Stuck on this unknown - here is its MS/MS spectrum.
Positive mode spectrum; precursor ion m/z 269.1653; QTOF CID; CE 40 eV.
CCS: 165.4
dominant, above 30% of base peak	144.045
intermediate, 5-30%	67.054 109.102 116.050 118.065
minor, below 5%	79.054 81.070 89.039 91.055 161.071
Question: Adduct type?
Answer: [M+H]+
Question: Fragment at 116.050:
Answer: C8H6N+
Question: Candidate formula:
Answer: C17H20N2O
Question: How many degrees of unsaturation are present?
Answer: 9
Question: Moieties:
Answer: amide, benzene ring, indole
Question: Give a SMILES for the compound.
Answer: O=C(NC1CC12CCCCC2)c1ccc2cc[nH]c2c1
